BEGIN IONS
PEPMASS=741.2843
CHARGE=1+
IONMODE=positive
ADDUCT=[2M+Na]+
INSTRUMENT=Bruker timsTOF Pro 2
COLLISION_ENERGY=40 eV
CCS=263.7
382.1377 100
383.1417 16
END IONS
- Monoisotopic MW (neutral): 359.1481
- Determine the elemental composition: C18H21N3O5
